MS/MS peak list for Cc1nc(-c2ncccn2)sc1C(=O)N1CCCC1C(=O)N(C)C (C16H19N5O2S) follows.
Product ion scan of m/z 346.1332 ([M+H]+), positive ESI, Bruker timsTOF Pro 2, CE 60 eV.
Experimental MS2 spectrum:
HIGH, over 30%:
176.029,204.023
MID, 5 to 30%:
70.996,72.045,106.041,136.010
LOW, up to 5%:
79.029,123.002
Ion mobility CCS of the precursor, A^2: 180.7
